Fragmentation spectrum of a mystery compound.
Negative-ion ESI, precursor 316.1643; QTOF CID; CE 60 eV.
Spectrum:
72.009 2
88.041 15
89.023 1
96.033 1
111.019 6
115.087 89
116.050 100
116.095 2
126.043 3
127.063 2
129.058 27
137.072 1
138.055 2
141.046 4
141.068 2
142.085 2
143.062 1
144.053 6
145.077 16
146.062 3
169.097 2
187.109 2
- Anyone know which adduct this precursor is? [M-H]-
- What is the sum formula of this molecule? C17H23N3O3
- Assigned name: (2S)-N-[(1H-indol-2-yl)methyl]-2-(2-methoxyacetamido)-3-methylbutanamide
- Assigned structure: COCC(=O)NC(C(=O)NCc1cc2ccccc2[nH]1)C(C)C
